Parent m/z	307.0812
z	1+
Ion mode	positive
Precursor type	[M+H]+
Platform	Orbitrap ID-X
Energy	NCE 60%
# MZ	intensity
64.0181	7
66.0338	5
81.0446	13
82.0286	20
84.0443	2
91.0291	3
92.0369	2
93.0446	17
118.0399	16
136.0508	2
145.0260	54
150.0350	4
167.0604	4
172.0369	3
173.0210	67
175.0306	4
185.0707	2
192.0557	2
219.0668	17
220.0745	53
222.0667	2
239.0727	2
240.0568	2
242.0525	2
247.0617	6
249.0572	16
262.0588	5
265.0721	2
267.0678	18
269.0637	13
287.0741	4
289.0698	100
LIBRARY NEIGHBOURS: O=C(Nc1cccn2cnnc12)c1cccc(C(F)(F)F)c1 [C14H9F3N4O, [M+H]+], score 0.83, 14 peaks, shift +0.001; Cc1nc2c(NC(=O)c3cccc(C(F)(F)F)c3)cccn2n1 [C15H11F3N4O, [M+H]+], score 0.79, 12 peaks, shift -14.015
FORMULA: C14H9F3N4O
SMILES: O=C(Nc1cccn2ncnc12)c1ccccc1C(F)(F)F
NAME: N-{[1,2,4]TRIAZOLO[1,5-A]PYRIDIN-8-YL}-2-(TRIFLUOROMETHYL)BENZAMIDE
